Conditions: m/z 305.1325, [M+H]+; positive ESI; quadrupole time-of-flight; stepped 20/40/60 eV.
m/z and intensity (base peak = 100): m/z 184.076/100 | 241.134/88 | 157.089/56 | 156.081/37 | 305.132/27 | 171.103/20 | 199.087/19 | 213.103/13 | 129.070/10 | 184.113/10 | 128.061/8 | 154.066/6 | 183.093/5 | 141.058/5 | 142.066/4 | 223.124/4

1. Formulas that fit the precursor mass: C16H20N2O2S (+2.2 ppm), C9H23ClFN4O2P (+6.9 ppm), C8H17ClN10O (-7.6 ppm), C16H17FN2O3 (+9.5 ppm); 42 CHNOPSFCl formulas within 10 ppm
2. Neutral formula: C16H20N2O2S
3. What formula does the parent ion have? C16H21N2O2S+
4. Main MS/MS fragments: 241.134 C15H17N2O+, 184.076 C12H10NO+, 157.089 C11H11N+
5. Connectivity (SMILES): Cc1cc(C(=O)NCCCS(C)=O)c2nccc(C)c2c1
